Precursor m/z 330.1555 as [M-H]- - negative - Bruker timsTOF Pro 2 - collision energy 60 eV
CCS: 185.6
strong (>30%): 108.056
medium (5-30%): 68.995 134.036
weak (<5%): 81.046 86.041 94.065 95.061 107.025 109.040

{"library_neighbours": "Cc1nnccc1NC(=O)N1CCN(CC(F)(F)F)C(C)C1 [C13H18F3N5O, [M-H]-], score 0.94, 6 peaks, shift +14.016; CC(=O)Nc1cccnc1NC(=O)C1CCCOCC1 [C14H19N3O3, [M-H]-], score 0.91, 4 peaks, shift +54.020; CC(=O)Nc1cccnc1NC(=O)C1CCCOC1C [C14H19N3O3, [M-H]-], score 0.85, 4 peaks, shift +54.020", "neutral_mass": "331.1620", "candidate_formulas": "C14H20F3N5O (+2.4 ppm), C8H23ClFN9O2 (-5.9 ppm), C10H27FN5O2PS (+6.2 ppm), C9H27ClN7O2P (-7.4 ppm), C10H27Cl2N7O (-8.0 ppm); 35 CHNOPSFCl formulas within 10 ppm", "formula": "C14H20F3N5O", "rdbe": "6", "smiles": "Cc1nnccc1NC(=O)N1CC(C)N(CC(F)(F)F)C(C)C1"}
